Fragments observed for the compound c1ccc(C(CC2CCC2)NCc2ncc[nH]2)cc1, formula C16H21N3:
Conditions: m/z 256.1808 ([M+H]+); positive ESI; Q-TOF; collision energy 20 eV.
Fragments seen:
strong (>30%): 91.0548 [C7H7+] 98.0720 [C4H8N3+] 81.0457 [C4H5N2+]
medium (5-30%): 117.0707 [C9H9+] 81.0710 [C6H9+] 159.1177 [C12H15+] 239.1550 [C16H19N2+]
weak (<5%): 256.1813 [C16H22N3+]
Ion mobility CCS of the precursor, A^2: 164.1
